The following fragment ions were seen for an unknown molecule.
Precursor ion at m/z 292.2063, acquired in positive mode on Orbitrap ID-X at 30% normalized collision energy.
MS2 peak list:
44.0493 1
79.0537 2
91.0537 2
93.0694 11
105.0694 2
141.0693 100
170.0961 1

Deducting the [M+H]+ adduct from the precursor gives 292.2063 - 1.0073 = 291.1990 Da.
4 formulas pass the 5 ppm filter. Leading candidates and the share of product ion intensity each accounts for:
C21H25N +1.1 ppm, 100%
C11H23F2N7 +2.5 ppm, 97%
C18H26FNO -2.8 ppm, 15%
C13H29N3O2S +3.3 ppm, 84%
Fragment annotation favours C21H25N, with a +1.1 ppm error and RDBE of 10.
Taking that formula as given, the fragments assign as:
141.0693 C11H9+, loss of C10H17N
93.0694 C7H9+, loss of C14H17N
For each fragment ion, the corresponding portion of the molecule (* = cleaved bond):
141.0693 *Cc1cccc2ccccc12
Which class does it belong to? Naphthalenes
Spectrum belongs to terbinafine (C21H25N); structure given as CN(CC=CC#CC(C)(C)C)Cc1cccc2ccccc12.
